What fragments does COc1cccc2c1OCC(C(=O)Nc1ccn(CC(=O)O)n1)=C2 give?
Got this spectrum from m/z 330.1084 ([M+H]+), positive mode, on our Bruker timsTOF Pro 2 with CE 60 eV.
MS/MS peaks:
mass=118.042, height=1000 C6H4N3+ / mass=146.037, height=676 C7H4N3O+ / mass=129.034, height=570 C9H5O+ / mass=161.061, height=448 C10H9O2+ / mass=101.039, height=347 C8H5+ / mass=122.035, height=331 C5H4N3O+ / mass=115.055, height=280 C9H7+ / mass=103.055, height=265 C8H7+ / mass=89.040, height=191 C7H5+ / mass=90.047, height=149 C7H6+ / mass=102.047, height=140 C8H6+ / mass=77.039, height=108 C6H5+
